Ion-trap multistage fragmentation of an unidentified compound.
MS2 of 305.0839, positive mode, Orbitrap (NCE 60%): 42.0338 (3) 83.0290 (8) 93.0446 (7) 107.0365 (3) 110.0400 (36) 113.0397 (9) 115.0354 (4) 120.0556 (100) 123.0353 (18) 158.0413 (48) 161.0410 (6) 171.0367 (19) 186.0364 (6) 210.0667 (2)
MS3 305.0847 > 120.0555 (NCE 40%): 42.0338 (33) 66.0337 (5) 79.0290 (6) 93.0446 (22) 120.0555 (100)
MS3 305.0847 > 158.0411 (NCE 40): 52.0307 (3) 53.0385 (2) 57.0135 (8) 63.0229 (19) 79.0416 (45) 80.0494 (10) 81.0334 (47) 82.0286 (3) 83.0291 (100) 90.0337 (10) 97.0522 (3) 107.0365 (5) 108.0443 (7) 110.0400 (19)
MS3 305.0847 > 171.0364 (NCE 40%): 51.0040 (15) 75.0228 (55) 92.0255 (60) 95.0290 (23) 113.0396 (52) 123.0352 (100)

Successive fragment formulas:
C14H11F2N4O2+ -(C8H5F2NO2)-> C6H6N3+
C14H11F2N4O2+ -(C7H5N3O)-> C7H6F2NO+
- Which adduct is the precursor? [M+H]+
- Proposed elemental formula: C14H10F2N4O2
- Annotation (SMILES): O=C(Nc1cccc(OC(F)F)c1)c1ccc2nccn2n1
